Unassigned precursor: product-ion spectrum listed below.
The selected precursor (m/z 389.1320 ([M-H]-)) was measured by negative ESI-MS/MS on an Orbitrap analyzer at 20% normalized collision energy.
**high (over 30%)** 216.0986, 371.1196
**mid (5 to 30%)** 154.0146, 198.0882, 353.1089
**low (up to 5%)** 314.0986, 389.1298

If [M-H]- is correct, the neutral compound is 389.1320 + 1.0073 = 390.1393 Da.
5 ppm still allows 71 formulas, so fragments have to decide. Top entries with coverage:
C11H22F3N6O4P +0.1 ppm, 96%
C18H22F4N2OS +1.0 ppm, 95%
C10H18F4N8O4 +1.4 ppm, 96%
C10H27ClN8O2S2 +1.5 ppm, 87%
C14H22N4O9 +1.5 ppm, 96%
Equal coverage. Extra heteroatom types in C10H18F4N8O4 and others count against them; C14H22N4O9 stands (+1.5 ppm, RDBE 6).
Formulas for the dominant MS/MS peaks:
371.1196 C14H19N4O8-, loss of water (H2O)
353.1089 C14H17N4O7-, loss of two waters (H4O2)
216.0986 C8H14N3O4-, loss of C6H7NO5
198.0882 C8H12N3O3-, loss of C6H9NO6
154.0146 C6H4NO4-, loss of C8H17N3O5
Fragmentation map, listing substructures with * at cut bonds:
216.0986 *NC(=O)C(CCC(=O)O)NC(=O)C(C)N
198.0882 *NC(=O)C(CCC(*)=O)NC(=O)C(C)N
Everything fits Epitalon, C14H22N4O9, SMILES CC(N)C(=O)NC(CCC(=O)O)C(=O)NC(CC(=O)O)C(=O)NCC(=O)O.
